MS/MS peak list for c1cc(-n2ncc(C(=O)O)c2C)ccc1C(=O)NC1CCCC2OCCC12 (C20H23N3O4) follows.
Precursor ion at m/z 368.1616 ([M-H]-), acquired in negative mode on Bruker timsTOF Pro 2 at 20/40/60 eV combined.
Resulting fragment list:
144.0453 ... 86
156.1023 ... 30
164.0523 ... 32
242.1188 ... 278
259.1454 ... 40
262.1245 ... 1000
279.1510 ... 289
302.1506 ... 32
322.1566 ... 418
368.1613 ... 22
CCS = 185.5
